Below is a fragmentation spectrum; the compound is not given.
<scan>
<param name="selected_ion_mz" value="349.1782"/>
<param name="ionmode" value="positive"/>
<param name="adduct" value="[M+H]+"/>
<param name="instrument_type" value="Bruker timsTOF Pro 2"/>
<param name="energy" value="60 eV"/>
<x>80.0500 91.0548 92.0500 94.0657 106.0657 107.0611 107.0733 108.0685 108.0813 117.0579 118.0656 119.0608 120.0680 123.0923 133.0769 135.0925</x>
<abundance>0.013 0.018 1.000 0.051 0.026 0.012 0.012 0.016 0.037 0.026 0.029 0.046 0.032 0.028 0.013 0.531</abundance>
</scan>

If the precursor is [M+H]+, then M = 349.1782 - 1.0073 = 348.1709 Da.
Of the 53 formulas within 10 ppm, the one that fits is C19H20N6O (+3.1 ppm, RDBE 13).
What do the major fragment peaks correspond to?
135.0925 C8H11N2+, loss of C11H10N4O
120.0680 C7H8N2+, loss of C12H13N4O
119.0608 C7H7N2+, loss of C12H14N4O
94.0657 C6H8N+, loss of C13H13N5O
92.0500 C6H6N+, loss of C13H15N5O
Bond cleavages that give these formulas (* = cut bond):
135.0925 *Cc1cccnc1N(C)C
120.0680 *c1cccnc1N(C)C
119.0608 *c1cccnc1N(C)C
94.0657 *Nc1ccccc1
Formula C19H20N6O - structure CN(C)c1ncccc1CNc1ccc(C(=O)Nc2ccccc2)nn1.
